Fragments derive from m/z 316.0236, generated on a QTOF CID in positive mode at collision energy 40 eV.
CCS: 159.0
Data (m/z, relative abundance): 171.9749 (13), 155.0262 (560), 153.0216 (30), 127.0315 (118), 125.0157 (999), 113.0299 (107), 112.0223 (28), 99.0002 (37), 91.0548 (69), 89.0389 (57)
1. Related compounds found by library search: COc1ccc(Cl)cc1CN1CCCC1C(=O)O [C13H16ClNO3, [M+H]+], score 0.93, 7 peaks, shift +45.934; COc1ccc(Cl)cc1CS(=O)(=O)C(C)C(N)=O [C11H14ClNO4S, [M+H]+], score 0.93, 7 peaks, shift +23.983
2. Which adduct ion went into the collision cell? [M+H]+
3. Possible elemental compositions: C8H11F2N3O4S2 (+1.3 ppm), C12H6N5O4P (+1.9 ppm), C13H14ClNO2S2 (+2.8 ppm), C11H7F6NOS (+3.4 ppm); 77 CHNOPSFCl formulas within 10 ppm
4. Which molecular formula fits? C13H14ClNO2S2
5. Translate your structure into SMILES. COc1ccc(Cl)cc1CS(=O)Cc1csc(C)n1
6. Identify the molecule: 4-{[(5-chloro-2-methoxyphenyl)methanesulfinyl]methyl}-2-methyl-1,3-thiazole
